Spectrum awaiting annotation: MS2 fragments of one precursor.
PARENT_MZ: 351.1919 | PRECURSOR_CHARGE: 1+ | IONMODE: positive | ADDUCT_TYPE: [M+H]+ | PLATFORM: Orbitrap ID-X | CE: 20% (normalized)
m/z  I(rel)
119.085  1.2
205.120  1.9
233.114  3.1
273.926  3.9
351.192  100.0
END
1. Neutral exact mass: 350.1855
2. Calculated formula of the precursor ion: C19H23N6O+
3. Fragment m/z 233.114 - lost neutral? C9H10
4. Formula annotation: C19H22N6O
5. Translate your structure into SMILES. CCC(C(=O)Nc1cnn(-c2ncc(N(C)C)cn2)c1)c1ccccc1
